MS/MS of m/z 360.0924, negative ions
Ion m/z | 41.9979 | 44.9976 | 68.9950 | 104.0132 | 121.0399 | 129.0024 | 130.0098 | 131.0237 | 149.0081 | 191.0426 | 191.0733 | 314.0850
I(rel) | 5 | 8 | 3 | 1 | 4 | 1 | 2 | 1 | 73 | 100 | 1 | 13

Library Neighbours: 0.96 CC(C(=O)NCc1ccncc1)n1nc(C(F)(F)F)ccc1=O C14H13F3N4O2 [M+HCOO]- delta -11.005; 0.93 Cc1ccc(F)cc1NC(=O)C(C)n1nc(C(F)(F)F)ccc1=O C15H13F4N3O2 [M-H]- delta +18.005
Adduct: [M+HCOO]-
Formula: C12H12F3N5O2
Fragments: 41.9979 CNO-
Smiles: CC(C(=O)Nc1cnn(C)c1)n1nc(C(F)(F)F)ccc1=O
Instrument: Orbitrap ID-X
Collision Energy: stepped or merged NCE 15/20/60
